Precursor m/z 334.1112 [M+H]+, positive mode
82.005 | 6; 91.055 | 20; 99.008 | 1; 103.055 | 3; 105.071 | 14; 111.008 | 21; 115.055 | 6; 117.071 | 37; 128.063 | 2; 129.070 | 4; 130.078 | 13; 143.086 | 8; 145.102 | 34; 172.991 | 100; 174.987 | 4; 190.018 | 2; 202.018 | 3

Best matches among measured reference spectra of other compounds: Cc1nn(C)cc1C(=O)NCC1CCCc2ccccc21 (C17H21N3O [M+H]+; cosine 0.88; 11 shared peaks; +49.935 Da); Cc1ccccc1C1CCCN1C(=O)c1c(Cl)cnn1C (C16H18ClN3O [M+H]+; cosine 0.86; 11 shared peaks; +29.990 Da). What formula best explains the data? C17H19NO4S. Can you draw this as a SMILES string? CC1C(c2ccccc2)CCN1C(=O)c1ccc(S(C)(=O)=O)o1. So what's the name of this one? 1-(5-methanesulfonylfuran-2-carbonyl)-2-methyl-3-phenylpyrrolidine. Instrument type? Bruker timsTOF Pro 2. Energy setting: 40 eV. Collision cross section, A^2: 181.6.
